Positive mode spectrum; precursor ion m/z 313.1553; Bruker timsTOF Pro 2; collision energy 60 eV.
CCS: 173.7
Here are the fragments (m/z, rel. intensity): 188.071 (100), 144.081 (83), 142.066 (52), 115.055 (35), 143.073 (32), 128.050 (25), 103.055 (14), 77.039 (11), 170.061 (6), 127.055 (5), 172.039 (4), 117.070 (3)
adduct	[M+H]+
formula	C18H20N2O3
smiles	O(CC1CC(=O)N(CC)C1)C(=O)c1ccc2nc(C)ccc2c1
name	(1-ethyl-5-oxopyrrolidin-3-yl)methyl 2-methylquinoline-6-carboxylate
